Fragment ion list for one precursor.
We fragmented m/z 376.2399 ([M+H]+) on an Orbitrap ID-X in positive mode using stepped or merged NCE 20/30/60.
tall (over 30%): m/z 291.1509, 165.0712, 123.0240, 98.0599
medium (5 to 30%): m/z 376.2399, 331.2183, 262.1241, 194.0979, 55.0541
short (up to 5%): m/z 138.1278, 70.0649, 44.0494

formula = C21H30FN3O2
smiles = NC(=O)C1(N2CCCCC2)CCN(CCCC(=O)c2ccc(F)cc2)CC1
name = Pipamperone
